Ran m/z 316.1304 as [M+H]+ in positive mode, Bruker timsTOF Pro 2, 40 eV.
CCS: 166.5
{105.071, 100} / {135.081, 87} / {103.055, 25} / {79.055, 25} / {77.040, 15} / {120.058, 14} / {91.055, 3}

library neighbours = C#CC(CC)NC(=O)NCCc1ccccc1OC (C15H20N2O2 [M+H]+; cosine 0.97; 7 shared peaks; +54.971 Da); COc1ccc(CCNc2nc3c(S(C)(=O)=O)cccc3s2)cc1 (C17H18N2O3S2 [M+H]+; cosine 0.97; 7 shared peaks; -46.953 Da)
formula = C16H17N3O4
diagnostic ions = 91.055 = benzyl/tropylium; 77.040 = phenyl
smiles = c1ccc(OC)c(CCN(C)C(=O)c2cnc(C(=O)O)cn2)c1
